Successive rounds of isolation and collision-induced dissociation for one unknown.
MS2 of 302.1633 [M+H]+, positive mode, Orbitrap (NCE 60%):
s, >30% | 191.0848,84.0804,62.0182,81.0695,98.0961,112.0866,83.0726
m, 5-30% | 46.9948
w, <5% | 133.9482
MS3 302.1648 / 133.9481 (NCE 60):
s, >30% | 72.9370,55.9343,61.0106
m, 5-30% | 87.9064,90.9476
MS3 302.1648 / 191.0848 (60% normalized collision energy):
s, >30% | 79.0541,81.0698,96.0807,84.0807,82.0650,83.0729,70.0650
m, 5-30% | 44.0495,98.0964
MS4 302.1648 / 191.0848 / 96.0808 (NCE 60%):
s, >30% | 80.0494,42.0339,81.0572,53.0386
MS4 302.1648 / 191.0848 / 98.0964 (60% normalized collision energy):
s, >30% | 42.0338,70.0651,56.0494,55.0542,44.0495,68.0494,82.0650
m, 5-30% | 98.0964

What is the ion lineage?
C12H24N5O2S+, minus C5H9N3 gives C7H15N2O2S+, minus CH5NO2S gives C6H10N+
C12H24N5O2S+, minus C5H9N3 gives C7H15N2O2S+, minus CH3NO2S gives C6H12N+
Elemental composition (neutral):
C12H23N5O2S
What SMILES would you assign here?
C1CCC(CS(N)(=O)=O)N(Cc2nnc(C)n2CC)C1
